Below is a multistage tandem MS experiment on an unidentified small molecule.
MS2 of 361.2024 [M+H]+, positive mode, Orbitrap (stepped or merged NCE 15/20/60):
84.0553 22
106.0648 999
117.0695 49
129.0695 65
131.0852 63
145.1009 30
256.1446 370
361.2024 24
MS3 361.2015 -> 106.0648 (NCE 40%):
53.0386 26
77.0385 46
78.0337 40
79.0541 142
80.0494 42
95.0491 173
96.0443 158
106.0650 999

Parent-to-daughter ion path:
C22H25N4O+ -(C15H17N3O)-> C7H8N+
Formula: C22H24N4O
Smiles: c1cnccc1CCn1ccc(NC(=O)C2(c3ccccc3C)CCC2)n1
